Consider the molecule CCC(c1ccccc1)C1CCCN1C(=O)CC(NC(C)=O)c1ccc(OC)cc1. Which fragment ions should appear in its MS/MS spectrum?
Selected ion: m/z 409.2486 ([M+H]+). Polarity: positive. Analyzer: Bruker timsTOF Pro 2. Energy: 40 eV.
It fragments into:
30-100%: [216.1388 [C14H18NO+]]
5-30%: [188.1443 [C13H18N+] 91.0552 [C7H7+] 161.0603 [C10H9O2+] 136.0763 [C8H10NO+]]
0-5%: [131.0864 [C10H11+] 190.1595 [C13H20N+] 198.1289 [C14H16N+]]
CCS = 200.3
